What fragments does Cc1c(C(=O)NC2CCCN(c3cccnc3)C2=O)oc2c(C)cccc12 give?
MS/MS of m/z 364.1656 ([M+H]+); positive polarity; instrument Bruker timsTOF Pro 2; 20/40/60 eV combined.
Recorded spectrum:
  (91.055, 2)
  (105.045, 3)
  (115.055, 6)
  (117.070, 5)
  (145.072, 2)
  (147.093, 32)
  (173.061, 46)
  (191.106, 3)
  (218.094, 4)
  (318.125, 2)
  (346.156, 2)
  (364.168, 100)
Ion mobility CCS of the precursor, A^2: 197.3
